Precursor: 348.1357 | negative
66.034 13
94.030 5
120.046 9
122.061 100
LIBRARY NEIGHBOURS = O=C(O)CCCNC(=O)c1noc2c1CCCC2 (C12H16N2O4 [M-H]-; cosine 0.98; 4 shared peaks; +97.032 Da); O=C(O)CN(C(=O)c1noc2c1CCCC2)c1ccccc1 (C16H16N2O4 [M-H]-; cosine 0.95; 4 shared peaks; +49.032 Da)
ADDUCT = [M-H]-
CANDIDATE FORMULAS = C20H19N3O3 (+1.0 ppm), C10H17F6N7 (-5.7 ppm), C13H24FN5OS2 (+6.7 ppm), C12H20FN5O6 (+9.2 ppm); 65 CHNOPSFCl formulas within 10 ppm
FORMULA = C20H19N3O3
SMILES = O=C(CNC(=O)c1noc2c1CCCC2)Nc1cccc2ccccc12
NAME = N-(naphthalen-1-yl)-2-[(4,5,6,7-tetrahydro-1,2-benzoxazol-3-yl)formamido]acetamide
INSTRUMENT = Bruker timsTOF Pro 2
COLLISION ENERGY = 60 eV
CCS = 193.5
